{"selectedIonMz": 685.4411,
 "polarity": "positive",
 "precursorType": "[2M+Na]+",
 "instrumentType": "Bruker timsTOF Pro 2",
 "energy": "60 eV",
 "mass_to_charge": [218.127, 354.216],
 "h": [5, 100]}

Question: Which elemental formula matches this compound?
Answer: C19H29N3O2
Question: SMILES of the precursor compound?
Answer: C1CC(=CC(=O)NCC2CCCOC2c2nccn2C)CCC1C
